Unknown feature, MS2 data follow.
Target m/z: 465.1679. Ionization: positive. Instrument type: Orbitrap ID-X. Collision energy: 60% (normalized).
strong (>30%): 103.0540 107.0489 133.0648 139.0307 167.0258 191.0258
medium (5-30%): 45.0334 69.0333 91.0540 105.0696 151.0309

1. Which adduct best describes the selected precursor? [M+H]+
2. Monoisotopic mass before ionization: 464.1602
3. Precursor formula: C24H30ClO7+
4. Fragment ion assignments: 191.0258 C11H8ClO+, 167.0258 C9H8ClO+, 139.0307 C8H8Cl+, 107.0489 C7H7O+, 103.0540 C8H7+
5. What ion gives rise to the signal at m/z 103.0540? C8H7+
6. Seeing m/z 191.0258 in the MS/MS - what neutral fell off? C13H22O6
7. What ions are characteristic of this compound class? 107.0489 = hydroxybenzyl, 91.0540 = benzyl/tropylium
8. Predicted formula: C24H29ClO7
9. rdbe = 10
10. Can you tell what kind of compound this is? Benzenoids / Benzene and substituted derivatives
11. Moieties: alcohol, benzene ring, aryl chloride
12. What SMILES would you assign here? OCC1OC(c2ccc(Cl)c(Cc3ccc(OCCOC4CC4)cc3)c2)C(O)C(O)C1O
13. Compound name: Bexagliflozin
